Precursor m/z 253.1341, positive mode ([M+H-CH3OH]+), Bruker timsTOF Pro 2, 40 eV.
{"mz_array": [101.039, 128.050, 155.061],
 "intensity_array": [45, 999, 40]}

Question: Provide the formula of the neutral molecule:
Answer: C17H20N2O2
Question: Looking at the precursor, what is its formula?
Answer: C16H17N2O+
Question: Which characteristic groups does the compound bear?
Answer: amide, methoxy, benzene ring, pyridine
Question: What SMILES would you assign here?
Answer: COC1(C(C)NC(=O)c2nccc3ccccc23)CCC1
